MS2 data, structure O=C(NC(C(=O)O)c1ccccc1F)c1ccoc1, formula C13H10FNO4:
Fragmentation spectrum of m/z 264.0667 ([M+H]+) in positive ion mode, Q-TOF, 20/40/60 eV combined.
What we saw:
BIG PEAKS: 124.0567,95.0136. MID-SIZE PEAKS: 218.0621. SMALL PEAKS: 97.0455.
